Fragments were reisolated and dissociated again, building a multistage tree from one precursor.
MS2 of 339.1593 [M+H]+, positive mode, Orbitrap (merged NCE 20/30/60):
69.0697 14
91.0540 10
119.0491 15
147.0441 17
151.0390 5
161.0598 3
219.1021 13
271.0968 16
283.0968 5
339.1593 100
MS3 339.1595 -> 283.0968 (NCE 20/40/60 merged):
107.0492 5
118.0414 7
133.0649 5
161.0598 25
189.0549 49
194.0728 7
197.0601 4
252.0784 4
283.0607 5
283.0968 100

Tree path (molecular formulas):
C21H23O4+ -(C4H8)-> C17H15O4+
1. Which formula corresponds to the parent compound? C21H22O4
2. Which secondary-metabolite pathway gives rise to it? Shikimates and Phenylpropanoids > Flavonoids
3. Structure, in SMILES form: c12cc(OC)c(CC=C(C)C)cc1C(=O)CC(c1ccc(O)cc1)O2
4. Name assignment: Bavachinin
